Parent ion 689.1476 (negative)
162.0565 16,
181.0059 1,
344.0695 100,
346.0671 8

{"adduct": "[2M-H]-", "neutral_mass": "345.0768", "formula": "C18H16ClNO4", "fragments": "344.0695 C18H15ClNO4-; 162.0565 C9H8NO2-", "smiles": "O=C(O)CC(NC(=O)c1ccc2c(c1)CCO2)c1cccc(Cl)c1", "instrument": "Bruker timsTOF Pro 2", "collision_energy": "40 eV", "ccs": "246.8"}
